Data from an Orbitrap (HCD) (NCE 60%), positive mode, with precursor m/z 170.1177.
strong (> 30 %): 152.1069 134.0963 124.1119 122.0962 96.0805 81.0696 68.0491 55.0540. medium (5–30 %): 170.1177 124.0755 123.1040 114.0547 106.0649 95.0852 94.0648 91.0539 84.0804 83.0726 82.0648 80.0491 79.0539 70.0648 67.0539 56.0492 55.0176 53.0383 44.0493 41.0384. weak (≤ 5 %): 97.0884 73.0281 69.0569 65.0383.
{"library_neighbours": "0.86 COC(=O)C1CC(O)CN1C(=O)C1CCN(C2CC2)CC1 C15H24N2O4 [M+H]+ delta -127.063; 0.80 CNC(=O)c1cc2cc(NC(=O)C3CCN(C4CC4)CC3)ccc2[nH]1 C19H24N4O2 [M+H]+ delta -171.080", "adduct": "[M+H]+", "formula": "C9H15NO2", "precursor_ion": "C9H16NO2+", "diagnostic_ions": "70.0648 = pyrrolinium (proline/pyrrolidine immonium)", "rdbe": "3", "groups": "carboxylic acid, tertiary amine, piperidine, pyrrolidine", "smiles": "O=C(O)C1CC2CCCCN2C1"}
